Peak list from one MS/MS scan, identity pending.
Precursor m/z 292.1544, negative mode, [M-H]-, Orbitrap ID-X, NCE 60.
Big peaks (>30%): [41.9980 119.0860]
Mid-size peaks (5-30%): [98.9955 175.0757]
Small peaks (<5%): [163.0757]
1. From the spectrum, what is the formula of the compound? C16H23NO4
2. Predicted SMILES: Cc1cccc(C)c1CC(NC(=O)OC(C)(C)C)C(=O)O
